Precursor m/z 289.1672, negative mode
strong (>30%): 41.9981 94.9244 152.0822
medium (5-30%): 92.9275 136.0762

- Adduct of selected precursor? [M-H]-
- Neutral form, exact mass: 290.1743
- Best-fit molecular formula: C15H22N4O2
- Which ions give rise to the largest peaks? 152.0822 C7H10N3O-, 136.0762 C8H10NO-, 41.9981 CNO-
- Substructure-indicative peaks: 41.9981 = cyanate
- Structure, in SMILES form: c1(C)onc(C)c1C(C)(C)NC(=O)c1cnn(C(C)C)c1
- MS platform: Orbitrap ID-X
- CE: 30% (normalized)
